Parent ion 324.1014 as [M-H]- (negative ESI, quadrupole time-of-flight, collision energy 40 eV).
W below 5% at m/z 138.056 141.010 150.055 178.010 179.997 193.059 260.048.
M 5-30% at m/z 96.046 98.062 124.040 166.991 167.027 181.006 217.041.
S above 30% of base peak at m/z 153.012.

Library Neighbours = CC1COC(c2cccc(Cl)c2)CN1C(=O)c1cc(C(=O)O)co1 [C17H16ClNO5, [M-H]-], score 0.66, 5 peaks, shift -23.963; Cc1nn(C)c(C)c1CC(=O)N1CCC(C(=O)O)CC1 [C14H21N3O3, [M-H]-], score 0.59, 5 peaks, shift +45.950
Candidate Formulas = C16H20ClNO4 (+1.8 ppm), C11H20ClF4NO3 (+5.8 ppm), C17H21ClFNS (+6.0 ppm); 55 CHNOPSFCl formulas within 10 ppm
Formula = C16H20ClNO4
Precursor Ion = C16H19ClNO4-
Fragments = 166.991 C8H4ClO2-; 153.012 C8H6ClO-; 96.046 C5H6NO-
Groups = amide, alcohol, benzene ring, aryl chloride
Smiles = CCOC1CC(O)(CNC(=O)C2COc3ccc(Cl)cc32)C1
